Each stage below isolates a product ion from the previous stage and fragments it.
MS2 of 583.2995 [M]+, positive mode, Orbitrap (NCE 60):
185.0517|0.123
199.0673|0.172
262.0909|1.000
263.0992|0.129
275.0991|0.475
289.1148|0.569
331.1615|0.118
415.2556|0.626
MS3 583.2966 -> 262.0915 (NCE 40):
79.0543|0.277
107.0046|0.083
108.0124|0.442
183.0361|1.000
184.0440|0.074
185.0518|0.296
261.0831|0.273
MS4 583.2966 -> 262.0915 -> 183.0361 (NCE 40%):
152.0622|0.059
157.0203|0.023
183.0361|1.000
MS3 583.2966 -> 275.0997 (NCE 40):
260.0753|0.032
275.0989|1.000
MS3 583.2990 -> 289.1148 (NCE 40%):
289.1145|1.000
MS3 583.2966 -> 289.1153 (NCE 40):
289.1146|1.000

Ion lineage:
C37H44O4P+ -(C19H29O4)-> C18H15P+ -(C6H7)-> C12H8P+
C37H44O4P+ -(C18H28O4)-> C19H16P+
C37H44O4P+ -(C17H26O4)-> C20H18P+
C37H44O4P+ -(C17H26O4)-> C20H18P+
1. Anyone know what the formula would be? C37H44O4P+
2. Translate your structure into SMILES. COc1cc(C(=O)OCCCCCCCCCCC[P+](c2ccccc2)(c2ccccc2)c2ccccc2)ccc1O
